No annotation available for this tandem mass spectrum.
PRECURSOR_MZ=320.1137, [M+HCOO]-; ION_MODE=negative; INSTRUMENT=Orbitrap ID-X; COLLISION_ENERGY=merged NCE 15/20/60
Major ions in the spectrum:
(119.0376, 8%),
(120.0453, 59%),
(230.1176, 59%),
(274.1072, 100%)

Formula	C15H17NO4
Smiles	CC(O)C=CC1OC(=O)CC1Nc1ccc(C=O)cc1
Name	Obscurolide A2
